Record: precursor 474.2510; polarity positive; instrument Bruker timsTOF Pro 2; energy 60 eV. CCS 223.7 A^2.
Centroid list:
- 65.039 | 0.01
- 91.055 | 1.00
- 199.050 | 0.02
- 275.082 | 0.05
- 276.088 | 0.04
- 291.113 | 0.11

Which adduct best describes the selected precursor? [M+H]+. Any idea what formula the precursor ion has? C27H32N5O3+. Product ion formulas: 291.113 C18H15N2O2+, 275.082 C17H11N2O2+, 91.055 C7H7+. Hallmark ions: 91.055 = benzyl/tropylium. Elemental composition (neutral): C27H31N5O3. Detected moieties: amide, methoxy, tertiary amine, benzene ring, piperazine, pyrazole. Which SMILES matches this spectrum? COc1ccccc1-c1nn(Cc2ccccc2)cc1C(=O)N1CCN(CC(=O)NC2CC2)CC1.
